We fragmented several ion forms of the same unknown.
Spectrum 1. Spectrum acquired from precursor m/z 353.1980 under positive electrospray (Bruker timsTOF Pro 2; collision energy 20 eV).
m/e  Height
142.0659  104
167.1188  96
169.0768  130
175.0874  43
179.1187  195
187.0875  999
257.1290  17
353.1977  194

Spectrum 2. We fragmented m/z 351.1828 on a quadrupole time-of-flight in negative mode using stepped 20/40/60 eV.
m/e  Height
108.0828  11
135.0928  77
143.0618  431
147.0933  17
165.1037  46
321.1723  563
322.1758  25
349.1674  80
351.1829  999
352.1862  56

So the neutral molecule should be 352.1907 from 353.1980 as [M+H]+, 352.1901 from 351.1828 as [M-H]-.
Question: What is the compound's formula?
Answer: C20H24N4O2
Question: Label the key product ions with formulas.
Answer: from the [M-H]- precursor, 321.1723 C19H21N4O-, 165.1037 C9H13N2O-, 143.0618 C9H7N2-, 135.0928 C8H11N2-
Question: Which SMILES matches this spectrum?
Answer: CCn1cc(C2OCCC2CNc2nc3ccccc3cc2CO)cn1
